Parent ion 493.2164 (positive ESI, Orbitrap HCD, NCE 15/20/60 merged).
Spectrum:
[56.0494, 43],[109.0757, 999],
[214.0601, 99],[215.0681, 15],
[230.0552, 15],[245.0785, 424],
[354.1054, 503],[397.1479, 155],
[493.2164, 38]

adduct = [M+H]+
formula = C23H27F3N6O3
smiles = COc1ccc(C2CC(C(F)(F)F)n3ncc(C(=O)N(C)Cc4cnn(C)c4C)c3N2)cc1OC
